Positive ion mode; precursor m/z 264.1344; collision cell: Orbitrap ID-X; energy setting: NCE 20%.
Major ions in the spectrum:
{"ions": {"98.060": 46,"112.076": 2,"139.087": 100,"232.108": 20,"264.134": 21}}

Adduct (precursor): [M+H]+
Candidate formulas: C13H17N3O3 (+0.5 ppm), C11H19F2N3S (+1.3 ppm), C8H18ClN7O (+3.8 ppm), C10H18FN3O4 (-3.8 ppm), C7H18N7O2P (+4.4 ppm)
Which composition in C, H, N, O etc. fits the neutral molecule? C13H17N3O3
Identify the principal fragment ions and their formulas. 232.108 C12H14N3O2+, 139.087 C7H11N2O+, 98.060 C5H8NO+
Compound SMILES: COc1ncc(C)cc1NC(=O)C1CCCC(=O)N1
Identify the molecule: (2R)-N-(2-methoxy-5-methylpyridin-3-yl)-6-oxopiperidine-2-carboxamide
